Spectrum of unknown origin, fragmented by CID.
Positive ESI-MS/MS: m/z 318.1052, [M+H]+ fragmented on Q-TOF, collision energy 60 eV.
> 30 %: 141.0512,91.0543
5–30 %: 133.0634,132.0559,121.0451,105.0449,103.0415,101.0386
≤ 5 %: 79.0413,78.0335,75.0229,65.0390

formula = C16H13F2N3O2
smiles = c1cc(C(F)F)ccc1CNc1ccc2[nH]nc(C(=O)O)c2c1
name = 5-({[4-(difluoromethyl)phenyl]methyl}amino)-1H-indazole-3-carboxylic acid
